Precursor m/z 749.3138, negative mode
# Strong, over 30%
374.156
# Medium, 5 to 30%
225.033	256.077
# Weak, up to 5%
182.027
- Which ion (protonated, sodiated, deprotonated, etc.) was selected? [2M-H]-
- Which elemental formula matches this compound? C19H25N3O3S
- Molecular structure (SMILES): Cc1ccc(CN(C)C(=O)NC(C)c2ccc(S(N)(=O)=O)cc2)c(C)c1
- MS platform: Bruker timsTOF Pro 2
- Collision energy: 20/40/60 eV combined
- CCS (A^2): 266.3
